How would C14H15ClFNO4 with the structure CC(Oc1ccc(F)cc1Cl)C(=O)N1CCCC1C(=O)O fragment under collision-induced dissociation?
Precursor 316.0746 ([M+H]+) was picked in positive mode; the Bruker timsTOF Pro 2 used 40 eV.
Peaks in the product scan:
strong (>30%): 109.046 [C7H6F+] 173.017 [C8H7ClFO+]
medium (5-30%): 70.066 [C4H8N+] 126.092 [C7H12NO+] 137.041 [C8H6FO+] 138.048 142.087 [C7H12NO2+] 145.022 [C7H7ClF+]
